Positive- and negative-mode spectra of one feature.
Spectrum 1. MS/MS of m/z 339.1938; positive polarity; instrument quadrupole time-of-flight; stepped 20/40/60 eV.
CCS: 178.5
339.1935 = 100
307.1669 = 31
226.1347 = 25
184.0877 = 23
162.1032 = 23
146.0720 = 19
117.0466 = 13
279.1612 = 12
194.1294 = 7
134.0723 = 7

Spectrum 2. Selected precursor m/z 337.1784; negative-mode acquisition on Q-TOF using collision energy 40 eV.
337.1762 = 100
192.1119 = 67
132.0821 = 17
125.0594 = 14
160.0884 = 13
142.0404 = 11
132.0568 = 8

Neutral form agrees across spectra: 338.1865 from 339.1938 as [M+H]+, 338.1857 from 337.1784 as [M-H]-.
Formula	C18H22N6O
Fragments	from the [M+H]+ precursor, 307.1669 C17H19N6+; 226.1347 C14H16N3+; 184.0877 C11H10N3+; 162.1032 C9H12N3+; 146.0720 C8H8N3+
Smiles	COCc1n[nH]c(C2CN(c3nc(C#N)ccc3C)CC2C2CC2)n1
